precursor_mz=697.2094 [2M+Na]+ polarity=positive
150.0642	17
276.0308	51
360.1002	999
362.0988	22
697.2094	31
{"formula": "C15H19N3O4S", "precursor_ion": "C30H38N6NaO8S2+", "smiles": "CCCc1nnc(NS(=O)(=O)c2cccc3c2OC(C)(C)C3)o1", "instrument": "Bruker timsTOF Pro 2", "collision_energy": "stepped 20/40/60 eV", "ccs": "254.1"}
